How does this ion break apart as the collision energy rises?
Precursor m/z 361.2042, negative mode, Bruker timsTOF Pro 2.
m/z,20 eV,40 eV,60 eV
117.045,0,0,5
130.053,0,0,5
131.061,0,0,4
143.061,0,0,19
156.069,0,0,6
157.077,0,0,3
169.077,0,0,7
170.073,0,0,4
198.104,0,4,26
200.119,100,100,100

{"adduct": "[M-H]-", "fragments": "200.119 C12H14N3-, 198.104 C12H12N3-, 143.061 C9H7N2-", "formula": "C22H26N4O", "smiles": "Cc1ccccc1C(C)NC(=O)N1CCC(c2nc3ccccc3[nH]2)CC1"}
